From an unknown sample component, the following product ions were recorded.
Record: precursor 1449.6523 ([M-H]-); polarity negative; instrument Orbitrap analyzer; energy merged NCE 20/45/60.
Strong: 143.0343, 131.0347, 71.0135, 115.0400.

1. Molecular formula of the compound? C68H106O33
2. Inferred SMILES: CC=C(C)C(=O)OC1C(OC(C)=O)C23C(O)OC4(CCC5C6(C)CCC(OC7OC(C(=O)O)C(O)C(OC8OC(CO)C(O)C(O)C8OC8OC(C)C(O)C(O)C8OC8OCC(O)C(O)C8O)C7OC7OC(CO)C(O)C(O)C7O)C(C)(C)C6CCC5(C)C4(C)CC2OC(C)=O)C3CC1(C)C
